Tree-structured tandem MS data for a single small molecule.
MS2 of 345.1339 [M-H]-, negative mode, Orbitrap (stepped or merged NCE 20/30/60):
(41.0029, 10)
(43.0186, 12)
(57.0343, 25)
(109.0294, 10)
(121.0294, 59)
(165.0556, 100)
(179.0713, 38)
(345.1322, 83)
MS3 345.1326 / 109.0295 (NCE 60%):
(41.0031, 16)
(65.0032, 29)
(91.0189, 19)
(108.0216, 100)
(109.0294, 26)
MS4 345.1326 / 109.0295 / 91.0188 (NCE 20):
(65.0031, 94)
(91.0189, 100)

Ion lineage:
C19H21O6-, minus C13H16O4 gives C6H5O2-, minus H2O gives C6H3O-
1. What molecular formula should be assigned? C19H22O6
2. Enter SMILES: O=C(CCc1ccc(O)c(O)c1)CCC(O)Cc1ccc(O)c(O)c1
